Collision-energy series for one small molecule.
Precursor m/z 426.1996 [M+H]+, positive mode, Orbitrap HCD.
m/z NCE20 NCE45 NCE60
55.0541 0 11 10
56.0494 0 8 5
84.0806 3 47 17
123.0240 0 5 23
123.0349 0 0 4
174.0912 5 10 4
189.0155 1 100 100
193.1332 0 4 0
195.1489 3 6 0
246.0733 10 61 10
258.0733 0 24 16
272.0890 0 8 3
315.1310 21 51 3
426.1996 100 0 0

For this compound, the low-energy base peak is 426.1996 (C21H27F3N3O3+) and the high-energy base peak is 189.0155 (C8H4F3O2+).
Annotate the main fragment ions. 315.1310 C15H18F3N2O2+; 258.0733 C12H11F3NO2+; 246.0733 C11H11F3NO2+; 189.0155 C8H4F3O2+; 123.0240 C7H4FO+; 84.0806 C5H10N+; 55.0541 C4H7+
Composition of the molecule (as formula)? C21H26F3N3O3
What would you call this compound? 1-(CYCLOPROPYLMETHYL)-3-{4-[2-(TRIFLUOROMETHOXY)BENZOYL]-1,4-DIAZEPAN-1-YL}PYRROLIDIN-2-ONE
Predicted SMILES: O=C(c1ccccc1OC(F)(F)F)N1CCCN(C2CCN(CC3CC3)C2=O)CC1
